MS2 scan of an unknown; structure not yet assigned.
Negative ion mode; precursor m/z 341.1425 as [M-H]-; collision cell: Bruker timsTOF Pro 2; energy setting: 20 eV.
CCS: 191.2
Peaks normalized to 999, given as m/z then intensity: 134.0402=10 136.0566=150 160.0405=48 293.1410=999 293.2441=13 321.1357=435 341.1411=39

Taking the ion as [M-H]-, the neutral mass is 341.1425 + 1.0073 = 342.1498 Da.
formula_candidates=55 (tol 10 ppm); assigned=C18H19FN4O2; error=+1.7 ppm; rdbe=11
Product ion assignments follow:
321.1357 C18H17N4O2-, loss of hydrogen fluoride (FH)
293.1410 C17H17N4O-, loss of CHFO
160.0405 C9H6NO2-, loss of C9H12FN3
136.0566 C8H7FN-, loss of C10H11N3O2
Which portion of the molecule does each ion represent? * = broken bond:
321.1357 *c1cccc2c1N(C(=O)C(=O)Nc1cnc(C(C)(C)C)nc1)CC2
136.0566 *N1CCc2cccc(F)c21
Confirmed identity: N-(2-tert-butylpyrimidin-5-yl)-2-(7-fluoro-2,3-dihydro-1H-indol-1-yl)-2-oxoacetamide, C18H19FN4O2, CC(C)(C)c1ncc(NC(=O)C(=O)N2CCc3cccc(F)c32)cn1
